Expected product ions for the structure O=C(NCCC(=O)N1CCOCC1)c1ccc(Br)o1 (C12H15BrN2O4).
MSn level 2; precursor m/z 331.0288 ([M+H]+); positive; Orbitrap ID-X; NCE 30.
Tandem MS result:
30-100%: 88.0757 / 172.9236 / 201.9500 / 243.9608
5-30%: 142.0863 / 189.9500
0-5%: 55.0179 / 164.0343
